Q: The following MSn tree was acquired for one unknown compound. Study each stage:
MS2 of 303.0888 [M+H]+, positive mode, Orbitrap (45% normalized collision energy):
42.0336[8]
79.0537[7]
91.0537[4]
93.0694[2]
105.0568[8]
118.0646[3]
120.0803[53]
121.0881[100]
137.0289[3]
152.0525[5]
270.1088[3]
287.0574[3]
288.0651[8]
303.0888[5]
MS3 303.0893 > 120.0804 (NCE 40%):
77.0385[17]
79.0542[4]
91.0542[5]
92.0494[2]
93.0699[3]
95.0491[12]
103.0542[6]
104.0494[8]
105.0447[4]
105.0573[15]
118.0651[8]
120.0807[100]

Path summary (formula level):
C12H14F3N4S+ -(C4H4F3N3S)-> C8H10N+
1. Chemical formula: C12H13F3N4S
2. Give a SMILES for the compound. CN(C)c1cccc(-n2c(C(F)(F)F)nn(C)c2=S)c1
